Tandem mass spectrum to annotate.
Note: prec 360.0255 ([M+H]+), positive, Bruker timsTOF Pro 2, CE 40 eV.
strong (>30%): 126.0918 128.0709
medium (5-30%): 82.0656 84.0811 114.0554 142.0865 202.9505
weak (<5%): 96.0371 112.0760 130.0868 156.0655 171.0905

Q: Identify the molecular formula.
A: C14H15BrFNO4
Q: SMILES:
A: O=C(O)C1CCN(C(=O)COc2ccc(Br)cc2F)CC1
Q: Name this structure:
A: 1-[2-(4-bromo-2-fluorophenoxy)acetyl]piperidine-4-carboxylic acid
